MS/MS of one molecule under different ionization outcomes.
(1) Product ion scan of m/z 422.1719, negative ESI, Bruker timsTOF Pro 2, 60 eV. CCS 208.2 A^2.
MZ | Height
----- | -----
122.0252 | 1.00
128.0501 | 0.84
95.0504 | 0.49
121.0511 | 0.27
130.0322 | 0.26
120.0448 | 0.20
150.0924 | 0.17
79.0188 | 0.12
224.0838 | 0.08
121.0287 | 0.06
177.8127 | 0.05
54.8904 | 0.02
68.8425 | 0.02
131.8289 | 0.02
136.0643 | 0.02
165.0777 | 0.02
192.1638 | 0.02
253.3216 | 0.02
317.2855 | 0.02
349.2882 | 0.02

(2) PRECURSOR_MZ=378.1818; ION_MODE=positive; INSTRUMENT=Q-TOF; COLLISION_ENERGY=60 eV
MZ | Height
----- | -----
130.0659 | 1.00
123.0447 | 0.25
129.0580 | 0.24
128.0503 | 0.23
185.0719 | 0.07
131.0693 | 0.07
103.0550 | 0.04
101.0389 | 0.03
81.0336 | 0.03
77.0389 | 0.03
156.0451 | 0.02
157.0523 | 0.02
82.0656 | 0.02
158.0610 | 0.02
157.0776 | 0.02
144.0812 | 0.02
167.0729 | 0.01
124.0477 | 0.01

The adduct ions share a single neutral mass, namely 377.1737 from 422.1719 as [M+HCOO]-; 377.1745 from 378.1818 as [M+H]+.
Question: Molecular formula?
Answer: C22H23N3O3
Question: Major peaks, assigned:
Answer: from the [M+HCOO]- precursor, 150.0924 C9H12NO-, 128.0501 C9H6N-, 122.0252 C6H4NO2-, 120.0448 C7H6NO-, 95.0504 C6H7O-
Question: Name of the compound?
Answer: 2,5-dimethyl-N-[1-(quinoline-4-carbonyl)piperidin-4-yl]furan-3-carboxamide
Question: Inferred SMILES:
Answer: Cc1cc(C(=O)NC2CCN(C(=O)c3ccnc4ccccc34)CC2)c(C)o1
